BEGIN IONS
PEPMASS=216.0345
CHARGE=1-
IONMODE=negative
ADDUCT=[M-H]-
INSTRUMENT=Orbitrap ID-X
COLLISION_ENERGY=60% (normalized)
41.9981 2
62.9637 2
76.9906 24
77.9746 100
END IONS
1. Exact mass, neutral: 217.0416
2. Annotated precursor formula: C7H8FN3O2P-
3. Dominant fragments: 76.9906 H2N2OP-
4. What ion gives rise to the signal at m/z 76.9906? H2N2OP-
5. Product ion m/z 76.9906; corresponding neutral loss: C7H6FNO
6. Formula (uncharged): C7H9FN3O2P
7. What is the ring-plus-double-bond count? 5
8. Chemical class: Benzene and substituted derivatives / Benzoic acids and derivatives
9. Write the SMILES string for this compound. NP(N)(=O)NC(=O)c1ccc(F)cc1
10. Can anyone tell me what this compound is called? Flurofamide
